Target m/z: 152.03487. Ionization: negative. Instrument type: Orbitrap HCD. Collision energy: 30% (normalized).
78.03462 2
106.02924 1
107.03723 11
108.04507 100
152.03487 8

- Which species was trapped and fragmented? [M-H]-
- What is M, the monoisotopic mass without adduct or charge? 153.0426
- Give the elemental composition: C7H7NO3
- Label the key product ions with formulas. 108.04507 C6H6NO-, 107.03723 C6H5NO-
- Compound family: Benzene and substituted derivatives / Benzoic acids and derivatives
- Structural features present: carboxylic acid; phenol; aniline nitrogen; benzene ring
- Which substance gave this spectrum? 5-Aminosalicylic acid
- Which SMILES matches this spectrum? Nc1ccc(O)c(C(=O)O)c1
